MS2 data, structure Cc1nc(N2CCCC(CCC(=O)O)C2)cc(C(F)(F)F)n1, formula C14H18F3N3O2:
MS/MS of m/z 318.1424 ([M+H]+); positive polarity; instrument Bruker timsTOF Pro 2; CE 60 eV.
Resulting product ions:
79.0540 32 C6H7+
81.0699 31 C6H9+
95.0858 25 C7H11+
96.0809 32 C6H10N+
117.0265 28
122.0217 33
137.0324 50
149.0325 48 C5H4F3N2+
158.0532 37
161.0324 57 C6H4F3N2+
162.0401 58 C6H5F3N2+
163.0479 24 C6H6F3N2+
178.0590 47 C6H7F3N3+
190.0593 100 C7H7F3N3+
204.0745 30 C8H9F3N3+
216.0756 22
